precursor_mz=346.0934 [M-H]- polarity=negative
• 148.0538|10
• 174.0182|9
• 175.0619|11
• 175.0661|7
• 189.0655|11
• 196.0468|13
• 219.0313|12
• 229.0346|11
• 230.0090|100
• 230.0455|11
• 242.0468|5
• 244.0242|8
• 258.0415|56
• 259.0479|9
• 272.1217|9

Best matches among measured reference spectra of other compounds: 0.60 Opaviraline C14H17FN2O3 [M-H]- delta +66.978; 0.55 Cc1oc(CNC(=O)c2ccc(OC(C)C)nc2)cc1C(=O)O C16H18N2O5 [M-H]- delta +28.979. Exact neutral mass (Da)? 347.1005. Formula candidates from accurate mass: C13H22ClN5S2 (+0.5 ppm), C17H17NO7 (+0.5 ppm), C10H17N7O5S (-1.5 ppm), C21H17NO2S (+7.7 ppm); 79 CHNOPSFCl formulas within 10 ppm. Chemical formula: C17H17NO7. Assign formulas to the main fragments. 258.0415 C13H8NO5-; 242.0468 C13H8NO4-; 175.0661 C10H9NO2-; 174.0182 C9H4NO3-; 148.0538 C9H8O2-. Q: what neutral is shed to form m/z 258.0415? C4H8O2. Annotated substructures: carboxylic acid; amide; methoxy; benzene ring; furan. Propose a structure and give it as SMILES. COc1cc(C(=O)NCc2cc(C(=O)O)c(C)o2)cc2c1OCCO2. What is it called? 5-{[(8-methoxy-2,3-dihydro-1,4-benzodioxin-6-yl)formamido]methyl}-2-methylfuran-3-carboxylic acid. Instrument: Bruker timsTOF Pro 2. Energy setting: 40 eV. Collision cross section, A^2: 194.3.
